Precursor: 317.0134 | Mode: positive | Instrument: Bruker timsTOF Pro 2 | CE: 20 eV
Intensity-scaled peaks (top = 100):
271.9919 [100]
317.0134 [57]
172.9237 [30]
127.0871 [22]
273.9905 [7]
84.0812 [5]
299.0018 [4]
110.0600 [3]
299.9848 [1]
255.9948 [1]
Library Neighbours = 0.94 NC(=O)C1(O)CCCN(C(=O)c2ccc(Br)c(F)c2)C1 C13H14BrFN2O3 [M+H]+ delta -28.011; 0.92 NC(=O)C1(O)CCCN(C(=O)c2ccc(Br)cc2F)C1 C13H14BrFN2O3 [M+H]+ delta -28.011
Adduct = [M+H]+
Formula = C11H13BrN2O4
Precursor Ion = C11H14BrN2O4+
Neutral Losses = CH3NO (formamide (or NH3 + CO)) to 271.9919
Smiles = C1N(C(=O)c2coc(Br)c2)CCCC1(O)C(N)=O
Name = 1-(5-bromofuran-3-carbonyl)-3-hydroxypiperidine-3-carboxamide
